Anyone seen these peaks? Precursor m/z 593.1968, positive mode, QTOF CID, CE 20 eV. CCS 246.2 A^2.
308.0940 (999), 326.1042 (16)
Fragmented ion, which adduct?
[2M+Na]+
Computed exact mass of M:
285.1035
Give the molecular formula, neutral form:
C13H19NO4S
What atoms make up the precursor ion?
C26H38N2NaO8S2+
